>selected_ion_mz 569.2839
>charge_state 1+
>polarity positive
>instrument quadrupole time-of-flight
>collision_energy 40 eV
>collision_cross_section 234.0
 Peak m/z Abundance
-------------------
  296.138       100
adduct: [2M+Na]+
neutral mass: 273.1477
formula: C15H19N3O2
